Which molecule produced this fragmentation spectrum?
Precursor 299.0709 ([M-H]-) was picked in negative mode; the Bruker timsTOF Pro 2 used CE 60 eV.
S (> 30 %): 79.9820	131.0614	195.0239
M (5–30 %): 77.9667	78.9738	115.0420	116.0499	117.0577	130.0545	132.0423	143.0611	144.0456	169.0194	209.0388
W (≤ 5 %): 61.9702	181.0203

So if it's [M-H]-, the molecule itself is 299.0709 + 1.0073 = 300.0782 Da.
Entry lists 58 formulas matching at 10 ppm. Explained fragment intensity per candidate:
C12H16N2O5S +0.6 ppm, 100%
C14H13N4O2P +1.9 ppm, 95%
C11H14FN4O3P -1.9 ppm, 98%
C7H17ClN6O3S +3.5 ppm, 89%
m/z 61.9702 unexplained by C11H14FN4O3P; explained by C12H16N2O5S as NOS-.
Formula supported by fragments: C12H16N2O5S, +0.6 ppm, RDBE 6.
Candidate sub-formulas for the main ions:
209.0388 C9H9N2O2S-, loss of C3H6O3
195.0239 C8H7N2O2S-, loss of C4H8O3
144.0456 C9H6NO-, loss of C3H9NO4S
116.0499 C8H6N-, loss of C4H9NO5S
115.0420 C5H7O3-, loss of C7H8N2O2S
79.9820 H2NO2S-, loss of C12H13NO3
78.9738 HNO2S-, loss of C12H14NO3
77.9667 NO2S-, loss of C12H15NO3
61.9702 NOS-, loss of C12H15NO4
Cleaved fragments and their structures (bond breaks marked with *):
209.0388 *CN1CCc2ccc(S(N)(=O)=O)cc21
195.0239 *N1CCc2ccc(S(N)(=O)=O)cc21
116.0499 *c1ccc2c(c1)N(*)CC2
79.9820 *S(N)(=O)=O
Record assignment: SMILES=C(CN1CCc2ccc(S(N)(=O)=O)cc21)OCC(=O)O; formula=C12H16N2O5S
